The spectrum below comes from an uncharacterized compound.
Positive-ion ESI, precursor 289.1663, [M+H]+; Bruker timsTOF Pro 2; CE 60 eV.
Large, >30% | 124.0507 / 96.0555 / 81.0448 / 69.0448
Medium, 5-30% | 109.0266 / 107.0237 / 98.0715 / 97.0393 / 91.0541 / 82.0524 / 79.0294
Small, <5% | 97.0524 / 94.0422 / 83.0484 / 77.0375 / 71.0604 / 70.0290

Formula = C15H20N4O2
Smiles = Cc1cccc(OC(C)CNC(=O)Nc2cnn(C)c2)c1
